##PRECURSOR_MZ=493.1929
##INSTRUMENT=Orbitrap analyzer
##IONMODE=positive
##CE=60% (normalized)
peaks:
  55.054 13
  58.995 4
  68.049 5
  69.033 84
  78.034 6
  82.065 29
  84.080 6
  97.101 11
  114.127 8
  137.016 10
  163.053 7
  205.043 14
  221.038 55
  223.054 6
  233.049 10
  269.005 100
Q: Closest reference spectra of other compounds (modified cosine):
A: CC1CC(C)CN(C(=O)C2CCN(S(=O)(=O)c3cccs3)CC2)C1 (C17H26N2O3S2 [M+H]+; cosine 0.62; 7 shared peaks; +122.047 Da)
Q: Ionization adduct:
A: [M+H]+
Q: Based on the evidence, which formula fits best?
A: C23H32N4O4S2
Q: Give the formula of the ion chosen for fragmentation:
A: C23H33N4O4S2+
Q: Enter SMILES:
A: N(C(=O)C1CCN(S(=O)(=O)c2cc(-c3noc(C4CC4)n3)sc2C)CC1)C1CCC(C)CC1
